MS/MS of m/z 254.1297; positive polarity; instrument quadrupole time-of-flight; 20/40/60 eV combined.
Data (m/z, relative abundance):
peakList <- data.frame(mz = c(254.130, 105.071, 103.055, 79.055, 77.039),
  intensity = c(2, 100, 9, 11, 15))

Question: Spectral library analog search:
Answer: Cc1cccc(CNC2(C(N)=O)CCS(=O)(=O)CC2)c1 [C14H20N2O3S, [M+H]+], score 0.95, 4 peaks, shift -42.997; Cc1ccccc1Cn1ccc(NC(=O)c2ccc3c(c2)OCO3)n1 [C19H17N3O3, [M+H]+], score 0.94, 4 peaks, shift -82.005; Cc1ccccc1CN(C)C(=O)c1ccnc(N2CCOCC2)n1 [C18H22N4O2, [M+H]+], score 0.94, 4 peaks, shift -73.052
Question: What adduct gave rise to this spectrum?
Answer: [M+H]+
Question: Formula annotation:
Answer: C15H15N3O
Question: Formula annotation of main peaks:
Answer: 105.071 C8H9+, 79.055 C6H7+, 77.039 C6H5+
Question: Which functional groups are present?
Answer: nitrile; benzene ring
Question: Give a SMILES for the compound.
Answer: c1cc(C)ccc1CNc1oc(C(=C)C)nc1C#N
